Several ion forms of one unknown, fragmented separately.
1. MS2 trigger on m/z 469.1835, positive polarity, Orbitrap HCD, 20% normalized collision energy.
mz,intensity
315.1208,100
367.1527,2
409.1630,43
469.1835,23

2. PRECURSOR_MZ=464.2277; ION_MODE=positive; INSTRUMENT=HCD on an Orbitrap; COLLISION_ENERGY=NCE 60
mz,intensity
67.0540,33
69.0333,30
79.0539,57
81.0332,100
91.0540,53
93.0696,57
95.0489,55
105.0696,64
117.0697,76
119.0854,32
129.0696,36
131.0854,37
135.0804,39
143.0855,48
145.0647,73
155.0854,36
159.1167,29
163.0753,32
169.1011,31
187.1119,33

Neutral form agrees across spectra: 446.1943 from 469.1835 as [M+Na]+; 446.1939 from 464.2277 as [M+NH4]+.
Formula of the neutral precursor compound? C24H30O8. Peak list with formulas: from the [M+Na]+ precursor, 409.1630 C22H26NaO6+, 315.1208 C16H20NaO5+. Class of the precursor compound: Dicarboxylic acids and derivatives. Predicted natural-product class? Terpenoids > Diterpenoids > Colensane and Clerodane diterpenoids. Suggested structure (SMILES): CC(=O)OCC12C(=O)CC(C)C3(CC(c4ccoc4)OC3OC(C)=O)C1CCCC21CO1. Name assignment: Gnaphalidin. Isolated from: Teucrium gnaphalodes.
